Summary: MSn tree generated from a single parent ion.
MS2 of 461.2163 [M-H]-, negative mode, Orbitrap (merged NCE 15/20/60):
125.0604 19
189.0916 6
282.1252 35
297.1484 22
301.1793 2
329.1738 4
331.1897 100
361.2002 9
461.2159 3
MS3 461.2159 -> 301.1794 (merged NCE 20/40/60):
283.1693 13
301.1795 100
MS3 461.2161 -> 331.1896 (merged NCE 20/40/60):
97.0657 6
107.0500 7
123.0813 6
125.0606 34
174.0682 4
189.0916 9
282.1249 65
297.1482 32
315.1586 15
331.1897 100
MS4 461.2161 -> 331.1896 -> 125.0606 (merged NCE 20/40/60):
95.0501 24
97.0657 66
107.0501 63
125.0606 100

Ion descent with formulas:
C25H33O8- -(C6H8O5)-> C19H25O3-
C25H33O8- -(C5H6O4)-> C20H27O4- -(C13H18O2)-> C7H9O2-
formula: C25H34O8
smiles: CC12CCC(=O)C=C1CCC1C2C(O)CC2(C)C1CCC2(O)C(=O)COC(=O)CCC(=O)O
name: hydrocortisone hemisuccinate
